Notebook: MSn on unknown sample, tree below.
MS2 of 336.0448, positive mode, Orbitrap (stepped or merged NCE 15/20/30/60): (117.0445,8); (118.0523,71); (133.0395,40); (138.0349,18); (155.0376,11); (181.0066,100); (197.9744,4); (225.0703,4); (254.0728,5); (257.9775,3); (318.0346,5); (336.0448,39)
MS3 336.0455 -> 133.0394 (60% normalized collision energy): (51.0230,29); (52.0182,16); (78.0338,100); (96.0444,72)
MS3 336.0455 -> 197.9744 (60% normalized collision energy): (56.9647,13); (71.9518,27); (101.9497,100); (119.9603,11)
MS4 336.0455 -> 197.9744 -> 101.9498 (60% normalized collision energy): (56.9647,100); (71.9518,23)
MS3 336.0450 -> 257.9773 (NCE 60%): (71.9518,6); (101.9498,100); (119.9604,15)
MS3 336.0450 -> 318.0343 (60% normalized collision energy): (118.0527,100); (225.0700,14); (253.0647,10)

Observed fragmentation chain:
C14H11FN3O4S+ -(H2O)-> C14H9FN3O3S+
Precursor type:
[M+H]+
Elemental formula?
C14H10FN3O4S
Give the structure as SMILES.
c1ccnc2[nH]cc(S(=O)(=O)Nc3ccc(F)cc3C(=O)O)c12
